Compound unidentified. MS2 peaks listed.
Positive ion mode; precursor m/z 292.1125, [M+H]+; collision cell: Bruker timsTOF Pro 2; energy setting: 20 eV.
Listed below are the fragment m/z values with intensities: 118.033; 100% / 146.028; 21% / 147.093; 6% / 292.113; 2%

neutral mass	291.1041
precursor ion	C14H18N3O2S+
formula	C14H17N3O2S
rdbe	8
smiles	CCc1ccc(-c2noc(CSCC(=O)NC)n2)cc1
